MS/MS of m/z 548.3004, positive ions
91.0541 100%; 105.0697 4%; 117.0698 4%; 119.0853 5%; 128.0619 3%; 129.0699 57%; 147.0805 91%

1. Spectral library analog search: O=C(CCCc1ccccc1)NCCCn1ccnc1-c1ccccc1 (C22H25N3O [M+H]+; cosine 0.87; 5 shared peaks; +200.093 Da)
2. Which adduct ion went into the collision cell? [M+NH4]+
3. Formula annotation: C33H38O6
4. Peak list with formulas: 147.0805 C10H11O+; 129.0699 C10H9+; 119.0853 C9H11+; 117.0698 C9H9+; 91.0541 C7H7+
5. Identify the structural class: Triradylcglycerols
6. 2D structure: O=C(CCCc1ccccc1)OCC(COC(=O)CCCc1ccccc1)OC(=O)CCCc1ccccc1
7. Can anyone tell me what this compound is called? Glycerol phenylbutyrate
8. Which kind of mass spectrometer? Orbitrap ID-X
9. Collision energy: 60% (normalized)
